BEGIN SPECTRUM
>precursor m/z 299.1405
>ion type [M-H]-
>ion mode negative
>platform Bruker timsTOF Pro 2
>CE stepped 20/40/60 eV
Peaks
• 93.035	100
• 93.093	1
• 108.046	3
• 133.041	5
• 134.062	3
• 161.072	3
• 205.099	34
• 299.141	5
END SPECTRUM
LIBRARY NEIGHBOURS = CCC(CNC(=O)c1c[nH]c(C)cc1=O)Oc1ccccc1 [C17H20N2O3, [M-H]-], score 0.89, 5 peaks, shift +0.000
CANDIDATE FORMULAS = C10H20N8OS (-1.0 ppm), C17H20N2O3 (+1.3 ppm), C14H21FN2O4 (-2.5 ppm); 33 CHNOPSFCl formulas within 10 ppm
FORMULA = C17H20N2O3
FRAGMENTS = 205.099 C11H13N2O2-, 133.041 C7H5N2O-, 93.035 C6H5O-
NAME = 6-methyl-4-oxo-N-(3-phenoxybutan-2-yl)-1,4-dihydropyridine-3-carboxamide
SMILES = Cc1cc(=O)c(C(=O)NC(C)C(C)Oc2ccccc2)c[nH]1
